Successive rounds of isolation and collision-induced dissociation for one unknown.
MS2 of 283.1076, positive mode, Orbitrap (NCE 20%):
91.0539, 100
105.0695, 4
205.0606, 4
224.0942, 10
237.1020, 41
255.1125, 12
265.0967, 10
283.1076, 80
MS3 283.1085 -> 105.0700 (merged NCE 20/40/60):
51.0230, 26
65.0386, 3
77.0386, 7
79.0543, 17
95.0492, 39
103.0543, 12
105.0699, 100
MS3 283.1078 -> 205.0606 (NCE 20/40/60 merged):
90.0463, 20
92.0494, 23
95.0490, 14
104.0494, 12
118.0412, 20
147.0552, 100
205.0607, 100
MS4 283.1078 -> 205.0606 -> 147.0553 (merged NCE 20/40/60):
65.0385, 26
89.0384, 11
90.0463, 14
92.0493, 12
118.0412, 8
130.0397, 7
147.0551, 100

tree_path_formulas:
C16H15N2O3+ -(C6H6)-> C10H9N2O3+ -(C2H2O2)-> C8H7N2O+
- What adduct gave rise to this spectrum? [M+H]+
- Elemental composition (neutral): C16H14N2O3
- Chemical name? bendazac
- Which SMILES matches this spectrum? O=C(O)COc1nn(Cc2ccccc2)c2ccccc12
